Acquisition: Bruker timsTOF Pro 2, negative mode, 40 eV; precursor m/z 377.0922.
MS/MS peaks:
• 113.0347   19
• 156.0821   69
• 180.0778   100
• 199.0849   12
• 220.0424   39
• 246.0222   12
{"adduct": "[M-H]-", "neutral_mass": "378.0998", "formula": "C16H18N4O5S", "rdbe": "10", "smiles": "c1cc(C(=O)NCCC(=O)NC(N)=O)cn1S(=O)(=O)c1ccc(C)cc1"}
